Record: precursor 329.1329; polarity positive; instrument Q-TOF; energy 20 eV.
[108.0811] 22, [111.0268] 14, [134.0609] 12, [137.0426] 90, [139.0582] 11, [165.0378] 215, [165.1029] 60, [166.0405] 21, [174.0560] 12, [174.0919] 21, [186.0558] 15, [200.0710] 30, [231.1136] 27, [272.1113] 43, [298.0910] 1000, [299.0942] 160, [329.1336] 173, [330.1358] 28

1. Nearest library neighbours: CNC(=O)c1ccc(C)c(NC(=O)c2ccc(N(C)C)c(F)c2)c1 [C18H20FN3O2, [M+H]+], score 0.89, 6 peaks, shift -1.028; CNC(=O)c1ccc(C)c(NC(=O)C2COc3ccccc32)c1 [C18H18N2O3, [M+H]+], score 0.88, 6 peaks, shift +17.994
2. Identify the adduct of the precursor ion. [M+H]+
3. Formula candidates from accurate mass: C15H18F6O (-1.7 ppm), C18H20N2O2S (+3.3 ppm), C13H25ClO7 (-9.9 ppm), C12H25ClN2O4S (+10.0 ppm); 59 CHNOPSFCl formulas within 10 ppm
4. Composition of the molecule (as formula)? C18H20N2O2S
5. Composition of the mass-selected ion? C18H21N2O2S+
6. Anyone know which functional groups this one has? amide; benzene ring; thiophene
7. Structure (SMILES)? CNC(=O)c1cccc(NC(=O)C2CC2c2ccc(C)s2)c1C
8. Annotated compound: N,2-dimethyl-3-[2-(5-methylthiophen-2-yl)cyclopropaneamido]benzamide
